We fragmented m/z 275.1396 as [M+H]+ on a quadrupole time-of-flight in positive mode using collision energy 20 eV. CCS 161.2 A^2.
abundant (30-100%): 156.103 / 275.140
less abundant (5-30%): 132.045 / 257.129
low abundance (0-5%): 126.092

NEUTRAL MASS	274.1317
CANDIDATE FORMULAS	C15H18N2O3 (+2.1 ppm), C13H20F2N2S (+2.9 ppm), C13H23O4P (-3.9 ppm), C10H18F4N2O2 (+6.9 ppm), C15H18F4 (-7.8 ppm); 18 CHNOPSFCl formulas within 10 ppm
FORMULA	C15H18N2O3
FRAGMENTS	257.129 C15H17N2O2+, 156.103 C8H14NO2+, 132.045 C8H6NO+
SMILES	O=C(O)CCC1CCCN1Cc1nc2ccccc2o1
NAME	3-[(2R)-1-[(1,3-benzoxazol-2-yl)methyl]pyrrolidin-2-yl]propanoic acid
